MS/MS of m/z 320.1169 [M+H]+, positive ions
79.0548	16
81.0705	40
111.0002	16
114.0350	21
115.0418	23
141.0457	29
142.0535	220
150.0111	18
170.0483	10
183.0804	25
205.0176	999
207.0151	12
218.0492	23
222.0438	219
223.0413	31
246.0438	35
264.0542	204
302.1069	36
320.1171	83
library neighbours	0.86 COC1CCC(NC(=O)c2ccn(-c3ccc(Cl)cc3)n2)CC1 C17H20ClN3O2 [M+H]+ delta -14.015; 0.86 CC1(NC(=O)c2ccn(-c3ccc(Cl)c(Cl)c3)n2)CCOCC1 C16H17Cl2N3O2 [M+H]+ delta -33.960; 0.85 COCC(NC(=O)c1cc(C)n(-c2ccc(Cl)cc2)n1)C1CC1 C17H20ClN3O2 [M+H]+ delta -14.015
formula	C16H18ClN3O2
smiles	CC1(C)CC(NC(=O)c2ccn(-c3ccc(Cl)cc3)n2)CO1
name	1-(4-chlorophenyl)-N-(5,5-dimethyloxolan-3-yl)-1H-pyrazole-3-carboxamide
instrument	Bruker timsTOF Pro 2
collision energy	stepped 20/40/60 eV
ccs	178.5
